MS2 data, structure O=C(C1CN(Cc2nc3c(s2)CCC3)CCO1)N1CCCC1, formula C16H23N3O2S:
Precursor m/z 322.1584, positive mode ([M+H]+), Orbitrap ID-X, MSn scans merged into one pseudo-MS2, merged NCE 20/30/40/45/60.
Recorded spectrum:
strong (>30%): 138.0371 [C7H8NS+] 322.1584 [C16H24N3O2S+] 185.1284 [C9H17N2O2+] 97.0105
medium (5-30%): 152.0163 [C7H6NOS+] 86.0600 [C4H8NO+] 53.0385 [C4H5+] 197.1284 [C10H17N2O2+] 78.0337 [C5H4N+] 96.0442 [C5H6NO+] 70.9949 68.9792
